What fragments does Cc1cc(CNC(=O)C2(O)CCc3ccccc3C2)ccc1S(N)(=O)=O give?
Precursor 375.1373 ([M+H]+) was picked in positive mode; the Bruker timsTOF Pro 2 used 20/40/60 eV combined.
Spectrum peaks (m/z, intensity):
109.0753:86 | 120.0786:100 | 163.1071:12 | 203.0381:12 | 271.1653:11
CCS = 266.7
